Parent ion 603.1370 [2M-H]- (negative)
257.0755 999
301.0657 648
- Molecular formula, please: C15H14N2O3S
- Equivalents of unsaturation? 10
- 2D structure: O=C(O)Cc1cccc(NC(=O)c2csc(C3CC3)n2)c1
- Instrument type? Bruker timsTOF Pro 2
- Energy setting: 20 eV
- Collision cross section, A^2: 232.6
